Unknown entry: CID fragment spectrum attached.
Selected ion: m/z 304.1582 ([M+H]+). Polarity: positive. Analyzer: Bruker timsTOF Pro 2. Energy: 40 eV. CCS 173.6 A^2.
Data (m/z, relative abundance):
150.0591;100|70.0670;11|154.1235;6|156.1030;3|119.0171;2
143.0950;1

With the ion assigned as [M+H]+, the free molecule has mass 304.1582 - 1.0073 = 303.1509.
Formula: C14H25NO4S, +1.6 ppm, RDBE 3 (one of 20 candidates at 10 ppm).
Reading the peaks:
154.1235 C9H16NO+, loss of C5H10O3S
150.0591 C5H12NO2S+, loss of C9H14O2
70.0670 C4H8N+, loss of C10H18O4S
Fragment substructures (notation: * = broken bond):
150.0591 *N(C)C1CCS(=O)(=O)C1
This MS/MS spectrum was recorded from CCC(OC1CCCC1)C(=O)N(C)C1CCS(=O)(=O)C1, which has the formula C14H25NO4S.
